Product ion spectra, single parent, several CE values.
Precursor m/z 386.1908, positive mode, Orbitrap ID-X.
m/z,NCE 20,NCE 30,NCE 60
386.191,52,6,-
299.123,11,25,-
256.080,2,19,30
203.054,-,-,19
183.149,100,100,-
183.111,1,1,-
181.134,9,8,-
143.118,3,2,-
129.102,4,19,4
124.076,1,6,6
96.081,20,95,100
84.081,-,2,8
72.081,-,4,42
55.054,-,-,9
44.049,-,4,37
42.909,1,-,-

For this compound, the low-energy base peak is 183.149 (C10H19N2O+) and the high-energy base peak is 96.081 (C6H10N+).
{"adduct": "[M+H]+", "fragments": "299.123 C12H14F3N6+; 256.080 C10H9F3N5+; 183.149 C10H19N2O+; 129.102 C6H13N2O+; 96.081 C6H10N+; 72.081 C4H10N+; 44.049 C2H6N+", "formula": "C16H22F3N7O", "smiles": "CCCNC(=O)CN1CCC(Nc2cc(C(F)(F)F)nc3ncnn23)CC1"}
